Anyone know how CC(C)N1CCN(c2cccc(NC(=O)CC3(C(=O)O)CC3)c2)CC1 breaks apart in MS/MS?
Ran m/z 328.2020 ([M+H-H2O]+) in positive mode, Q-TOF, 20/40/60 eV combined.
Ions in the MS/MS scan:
mz <- c(91.0545, 117.0575, 118.0654, 161.0715, 215.1181, 229.0975, 243.1134, 284.1399, 286.1555, 328.2034)
intensity <- c(23, 30, 50, 32, 43, 30, 670, 23, 231, 1000)
Collision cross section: 184.2
